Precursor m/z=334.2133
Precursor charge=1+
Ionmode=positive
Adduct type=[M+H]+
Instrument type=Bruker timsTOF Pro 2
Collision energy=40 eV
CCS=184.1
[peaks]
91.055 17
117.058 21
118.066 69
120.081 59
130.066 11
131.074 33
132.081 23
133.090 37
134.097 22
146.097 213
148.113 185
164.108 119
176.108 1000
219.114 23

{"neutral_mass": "333.2052", "candidate_formulas": "C18H27N3O3 (+2.3 ppm), C12H28N7O2P (+5.4 ppm), C15H31N3O3S (-7.8 ppm), C16H26F3N3O (+9.7 ppm); 18 CHNOPSFCl formulas within 10 ppm", "formula": "C18H27N3O3", "fragments": "176.108 C11H14NO+, 164.108 C10H14NO+, 148.113 C10H14N+, 146.097 C10H12N+, 118.066 C8H8N+", "name": "1-{[2-(morpholin-4-yl)phenyl]methyl}-3-[(1r,3r)-3-ethoxycyclobutyl]urea", "smiles": "CCOC1CC(NC(=O)NCc2ccccc2N2CCOCC2)C1"}
